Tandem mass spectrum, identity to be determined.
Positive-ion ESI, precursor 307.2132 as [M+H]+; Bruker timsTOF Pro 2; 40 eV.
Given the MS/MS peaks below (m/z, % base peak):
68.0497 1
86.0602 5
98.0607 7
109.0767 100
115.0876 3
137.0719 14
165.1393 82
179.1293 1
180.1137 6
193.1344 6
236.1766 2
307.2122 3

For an [M+H]+ ion, the uncharged species has mass 307.2132 - 1.0073 = 306.2059 Da.
Accurate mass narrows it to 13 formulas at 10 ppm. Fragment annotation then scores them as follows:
C16H26N4O2 +1.1 ppm, 100%
C9H23FN10O +6.2 ppm, 91%
C12H22N10 +9.9 ppm, 90%
C16H26N4O2 explains the most fragment signal, so it is taken as the formula (+1.1 ppm, 6 rings plus double bonds).
Fragment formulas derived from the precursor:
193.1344 C11H17N2O+, loss of C5H10N2O
180.1137 C9H14N3O+, loss of C7H13NO
165.1393 C10H17N2+, loss of C6H10N2O2
137.0719 C7H9N2O+, loss of C9H18N2O
115.0876 C5H11N2O+, loss of C11H16N2O
109.0767 C6H9N2+, loss of C10H18N2O2
98.0607 C5H8NO+, loss of C11H19N3O
86.0602 C4H8NO+, loss of C12H19N3O
Parts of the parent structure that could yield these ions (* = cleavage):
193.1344 *C(=O)Cc1c(C)nn(CC(C)C)c1C
165.1393 *Cc1c(C)nn(CC(C)C)c1C
137.0719 *C(=O)Cc1c(C)nn(*)c1C
115.0876 *N1CCNC(=O)CC1
We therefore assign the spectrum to Cc1nn(CC(C)C)c(C)c1CC(=O)N1CCNC(=O)CC1, a compound of formula C16H26N4O2.
